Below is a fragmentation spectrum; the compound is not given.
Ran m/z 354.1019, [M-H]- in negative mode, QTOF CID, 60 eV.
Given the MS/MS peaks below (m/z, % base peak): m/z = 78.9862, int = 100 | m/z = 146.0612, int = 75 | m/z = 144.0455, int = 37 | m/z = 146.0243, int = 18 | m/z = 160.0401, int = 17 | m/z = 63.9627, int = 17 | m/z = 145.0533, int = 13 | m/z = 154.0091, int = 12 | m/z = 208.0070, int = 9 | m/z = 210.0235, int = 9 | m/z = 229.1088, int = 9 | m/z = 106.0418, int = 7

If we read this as [M-H]-, the neutral should be 354.1019 + 1.0073 = 355.1092 Da.
Mass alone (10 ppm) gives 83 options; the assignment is C16H21NO6S, error +0.6 ppm, RDBE 7.
Working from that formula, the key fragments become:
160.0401 C9H6NO2-, loss of C7H14O4S
146.0612 C9H8NO-, loss of C7H12O5S
144.0455 C9H6NO-, loss of C7H14O5S
78.9862 CH3O2S-, loss of C15H17NO4
63.9627 O2S-, loss of C16H20NO4
Fragment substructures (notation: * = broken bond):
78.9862 *S(C)(=O)=O
Output: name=2-[1-(5-methanesulfonyl-2-methylphenyl)-N-(oxan-4-yl)formamido]acetic acid; formula=C16H21NO6S; smiles=c1c(S(C)(=O)=O)ccc(C)c1C(=O)N(CC(=O)O)C1CCOCC1
